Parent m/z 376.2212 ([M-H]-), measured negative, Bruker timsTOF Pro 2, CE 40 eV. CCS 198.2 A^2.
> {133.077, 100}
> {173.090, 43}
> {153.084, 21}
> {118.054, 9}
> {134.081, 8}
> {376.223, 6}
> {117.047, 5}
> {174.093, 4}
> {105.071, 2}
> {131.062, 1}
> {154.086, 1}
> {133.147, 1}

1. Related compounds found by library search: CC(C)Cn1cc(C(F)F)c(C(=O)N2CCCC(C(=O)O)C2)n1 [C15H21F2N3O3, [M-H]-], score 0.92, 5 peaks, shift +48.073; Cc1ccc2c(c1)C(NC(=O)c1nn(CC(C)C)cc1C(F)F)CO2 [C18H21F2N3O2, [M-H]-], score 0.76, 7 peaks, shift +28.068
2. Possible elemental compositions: C21H29F2N3O (+1.6 ppm), C21H32FN3S (-4.3 ppm), C17H36N3O2PS (+5.0 ppm), C15H32ClN7O2 (-5.6 ppm); 31 CHNOPSFCl formulas within 10 ppm
3. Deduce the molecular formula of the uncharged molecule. C21H29F2N3O
4. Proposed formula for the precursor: C21H28F2N3O-
5. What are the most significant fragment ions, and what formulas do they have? 173.090 C8H11F2N2-, 153.084 C8H10FN2-, 133.077 C8H9N2-
6. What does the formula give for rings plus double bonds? 8
7. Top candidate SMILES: CC(C)c1cccc(C(C)C)c1NC(=O)c1nn(CC(C)C)cc1C(F)F
8. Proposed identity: N-[2,6-bis(propan-2-yl)phenyl]-4-(difluoromethyl)-1-(2-methylpropyl)-1H-pyrazole-3-carboxamide
